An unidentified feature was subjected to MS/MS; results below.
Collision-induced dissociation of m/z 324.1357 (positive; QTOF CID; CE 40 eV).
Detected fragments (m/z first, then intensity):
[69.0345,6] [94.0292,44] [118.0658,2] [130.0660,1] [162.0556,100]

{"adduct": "[M+H]+", "precursor_ion": "C18H18N3O3+", "fragments": "162.0556 C9H8NO2+; 94.0292 C5H4NO+; 69.0345 C4H5O+", "formula": "C18H17N3O3", "groups": "amide; aniline nitrogen; benzene ring; furan", "smiles": "Cc1oc(-c2ccco2)nc1CN1c2ccccc2CC1C(N)=O"}
